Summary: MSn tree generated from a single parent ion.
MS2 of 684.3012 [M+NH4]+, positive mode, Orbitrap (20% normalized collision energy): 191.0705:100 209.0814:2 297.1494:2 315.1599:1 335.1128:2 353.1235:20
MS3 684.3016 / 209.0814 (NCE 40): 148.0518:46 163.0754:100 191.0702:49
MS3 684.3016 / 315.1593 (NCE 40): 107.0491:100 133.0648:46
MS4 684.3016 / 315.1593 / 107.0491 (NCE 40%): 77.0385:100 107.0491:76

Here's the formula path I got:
C36H46NO12+, minus C25H33NO8 gives C11H13O4+
C36H46NO12+, minus C17H23NO8 gives C19H23O4+, minus C12H16O3 gives C7H7O+
{"formula": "C36H42O12", "class": "Diarylheptanoids / Linear diarylheptanoids", "smiles": "COc1ccc(C=CC(=O)OCC2OC(OC(CCc3ccc(O)cc3)CC(=O)CCc3ccc(O)cc3)C(O)C(O)C2O)cc1OC"}
